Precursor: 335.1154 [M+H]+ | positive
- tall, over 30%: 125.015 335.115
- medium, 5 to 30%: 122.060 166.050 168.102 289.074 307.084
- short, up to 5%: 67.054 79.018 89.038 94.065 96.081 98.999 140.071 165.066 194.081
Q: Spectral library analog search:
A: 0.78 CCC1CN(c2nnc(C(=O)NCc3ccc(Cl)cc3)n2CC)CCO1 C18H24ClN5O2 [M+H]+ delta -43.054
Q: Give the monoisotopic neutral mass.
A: 334.1084
Q: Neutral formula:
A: C17H19ClN2O3
Q: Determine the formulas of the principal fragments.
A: 307.084 C15H16ClN2O3+; 289.074 C15H14ClN2O2+; 168.102 C9H14NO2+; 166.050 C8H8NO3+; 125.015 C7H6Cl+
Q: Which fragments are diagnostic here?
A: 125.015 = chlorobenzyl
Q: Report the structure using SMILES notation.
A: CCOC(=O)c1[nH]c(C)c(C(=O)NCc2cccc(Cl)c2)c1C
Q: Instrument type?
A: Orbitrap ID-X
Q: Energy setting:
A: stepped or merged NCE 15/20/60
